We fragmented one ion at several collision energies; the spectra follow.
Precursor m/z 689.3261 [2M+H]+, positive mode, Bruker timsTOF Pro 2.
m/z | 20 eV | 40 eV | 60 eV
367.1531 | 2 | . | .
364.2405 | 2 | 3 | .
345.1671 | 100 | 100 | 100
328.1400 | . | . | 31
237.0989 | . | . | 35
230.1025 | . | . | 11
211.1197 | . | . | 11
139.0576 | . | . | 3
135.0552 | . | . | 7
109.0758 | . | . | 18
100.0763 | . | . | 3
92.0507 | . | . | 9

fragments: 345.1671 C16H21N6O3+, 328.1400 C16H18N5O3+, 237.0989 C10H13N4O3+, 211.1197 C9H15N4O2+, 109.0758 C6H9N2+
formula: C16H20N6O3
smiles: O=C(NCc1cccnc1)Nc1cnn(CC(=O)N2CCOCC2)c1
